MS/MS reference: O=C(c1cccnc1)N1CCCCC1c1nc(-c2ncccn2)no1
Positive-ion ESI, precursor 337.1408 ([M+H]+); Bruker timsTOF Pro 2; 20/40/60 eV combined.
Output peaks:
Tall (30-100%)	78.034,106.029,189.103
Medium (5-30%)	337.141
Short (0-5%)	84.081
Ion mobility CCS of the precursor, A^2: 177.4
